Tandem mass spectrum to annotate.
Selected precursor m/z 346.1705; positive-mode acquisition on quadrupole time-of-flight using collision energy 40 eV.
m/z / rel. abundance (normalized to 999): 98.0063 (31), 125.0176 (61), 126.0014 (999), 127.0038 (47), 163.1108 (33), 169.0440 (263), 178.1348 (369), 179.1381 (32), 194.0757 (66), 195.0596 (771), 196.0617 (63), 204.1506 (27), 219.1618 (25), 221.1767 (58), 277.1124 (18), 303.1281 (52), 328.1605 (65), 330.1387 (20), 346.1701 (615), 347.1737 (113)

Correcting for [M+H]+, the parent compound comes out at 346.1705 - 1.0073 = 345.1632 Da.
Candidate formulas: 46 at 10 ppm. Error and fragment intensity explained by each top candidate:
C14H24FN5O2S -0.7 ppm, 92%
C15H28N3O2PS -2.2 ppm, 91%
C17H23N5OS +2.6 ppm, 94%
C16H28ClN3OS -2.7 ppm, 89%
The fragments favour C17H23N5OS (+2.6 ppm; RDBE 9).
Formulas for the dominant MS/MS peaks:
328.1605 C17H22N5S+, loss of water (H2O)
195.0596 C9H11N2OS+, loss of C8H13N3
194.0757 C9H12N3S+, loss of C8H12N2O
178.1348 C10H16N3+, loss of C7H8N2OS
169.0440 C7H9N2OS+, loss of C10H15N3
126.0014 C5H4NOS+, loss of C12H20N4
125.0176 C5H5N2S+, loss of C12H19N3O
The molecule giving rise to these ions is Cc1cc(N2CCN(C(=O)c3csc(C)n3)CC2)nc(C(C)C)n1 (C17H23N5OS).
